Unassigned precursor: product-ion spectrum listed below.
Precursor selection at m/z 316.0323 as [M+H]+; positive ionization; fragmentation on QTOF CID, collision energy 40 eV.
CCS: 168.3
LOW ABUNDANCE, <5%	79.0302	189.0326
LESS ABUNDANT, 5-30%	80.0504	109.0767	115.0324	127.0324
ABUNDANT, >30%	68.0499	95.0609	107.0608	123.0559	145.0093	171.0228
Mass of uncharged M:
315.0245
Precursor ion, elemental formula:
C12H12ClFN3O2S+
Major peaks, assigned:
171.0228 C6H7N2O2S+, 127.0324 C5H7N2S+, 115.0324 C4H7N2S+, 107.0608 C6H7N2+, 95.0609 C5H7N2+
Looking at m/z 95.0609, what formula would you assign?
C5H7N2+
Loss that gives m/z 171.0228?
C6H5ClFN
Best-fit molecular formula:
C12H11ClFN3O2S
Rings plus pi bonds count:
8
What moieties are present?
aniline nitrogen; sulfonamide; benzene ring; imidazole; aryl fluoride; aryl chloride
Any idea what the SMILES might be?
O=S(=O)(Nc1ccc(F)c(Cl)c1)c1cnc2n1CCC2
